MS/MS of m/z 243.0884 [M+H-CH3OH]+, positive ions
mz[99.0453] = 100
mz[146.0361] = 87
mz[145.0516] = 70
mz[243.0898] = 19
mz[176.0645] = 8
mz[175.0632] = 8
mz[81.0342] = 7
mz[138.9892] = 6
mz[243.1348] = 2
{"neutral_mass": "274.1066", "formula": "C13H14N4O3", "fragments": "175.0632 C8H7N4O+, 146.0361 C7H4N3O+, 145.0516 C7H5N4+, 99.0453 C5H7O2+, 81.0342 C5H5O+", "smiles": "COC(=O)C1(CNC(=O)c2cc3ncccn3n2)CC1", "instrument": "Bruker timsTOF Pro 2", "collision_energy": "20 eV", "ccs": "151.7"}
